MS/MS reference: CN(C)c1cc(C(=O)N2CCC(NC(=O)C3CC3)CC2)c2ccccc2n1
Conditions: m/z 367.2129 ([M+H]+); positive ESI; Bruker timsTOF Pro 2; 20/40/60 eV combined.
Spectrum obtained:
# m/z	Intensität
128.050	0.04
129.057	0.04
130.065	0.17
144.081	0.17
156.069	0.04
170.084	0.04
171.092	0.43
173.107	0.07
199.087	0.30
228.113	0.04
299.187	0.07
367.214	1.00
Collision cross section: 192.8
